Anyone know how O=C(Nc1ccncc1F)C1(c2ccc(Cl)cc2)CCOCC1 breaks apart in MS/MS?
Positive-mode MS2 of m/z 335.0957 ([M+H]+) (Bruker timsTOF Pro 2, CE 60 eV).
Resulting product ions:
- above 30% of base peak: 113.051 125.015 129.070 130.078 137.015
- 5-30%: 103.054 115.054 139.031
